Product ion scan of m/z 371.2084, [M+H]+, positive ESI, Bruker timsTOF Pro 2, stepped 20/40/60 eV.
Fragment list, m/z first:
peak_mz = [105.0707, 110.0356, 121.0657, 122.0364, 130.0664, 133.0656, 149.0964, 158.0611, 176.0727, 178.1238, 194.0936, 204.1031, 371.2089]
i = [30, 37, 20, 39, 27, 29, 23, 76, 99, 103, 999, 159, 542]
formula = C20H26N4O3
rdbe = 10
smiles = CCOc1ccc2c(c1)CN(C(=O)Nc1ccnn1CC1CCOC1)CC2
